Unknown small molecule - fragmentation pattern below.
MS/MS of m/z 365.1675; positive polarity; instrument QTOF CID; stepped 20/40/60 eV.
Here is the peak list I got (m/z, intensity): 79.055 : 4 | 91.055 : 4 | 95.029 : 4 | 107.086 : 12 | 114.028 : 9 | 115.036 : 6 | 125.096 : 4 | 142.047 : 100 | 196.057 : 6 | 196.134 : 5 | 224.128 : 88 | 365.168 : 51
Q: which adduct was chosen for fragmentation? [M+H]+
Exact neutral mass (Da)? 364.1598
Report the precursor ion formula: C19H23F2N2O3+
Peak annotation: 224.128 C12H18NO3+; 142.047 C7H6F2N+; 114.028 C6H4F2+
Calculated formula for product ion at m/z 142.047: C7H6F2N+
Which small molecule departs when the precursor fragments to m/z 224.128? C7H5F2N
Which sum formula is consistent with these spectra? C19H22F2N2O3
Hydrogen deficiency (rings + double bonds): 9
Moieties: amide, lactam, benzene ring, aryl fluoride
Propose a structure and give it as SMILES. O=C(C1CC(=O)N(c2cc(F)cc(F)c2)C1)N1CC(C2CCOCC2)C1
